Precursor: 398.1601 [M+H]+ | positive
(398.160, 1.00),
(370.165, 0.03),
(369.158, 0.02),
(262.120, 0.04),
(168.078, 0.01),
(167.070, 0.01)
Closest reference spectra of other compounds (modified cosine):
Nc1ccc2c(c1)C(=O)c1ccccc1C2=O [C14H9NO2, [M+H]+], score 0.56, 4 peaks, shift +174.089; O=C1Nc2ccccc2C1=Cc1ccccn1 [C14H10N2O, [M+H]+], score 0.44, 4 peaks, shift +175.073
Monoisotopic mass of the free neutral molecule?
397.1525
Identify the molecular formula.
C22H23NO6
Losses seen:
CO (carbon monoxide) to 370.165
What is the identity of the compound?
Aureothin
What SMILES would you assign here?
COc1oc(C2CC(=CC(C)=Cc3ccc([N+](=O)[O-])cc3)CO2)c(C)c(=O)c1C
List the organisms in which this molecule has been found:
Streptomyces thioluteus, Streptomyces orinoci
MS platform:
Orbitrap ID-X
Collision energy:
NCE 20%
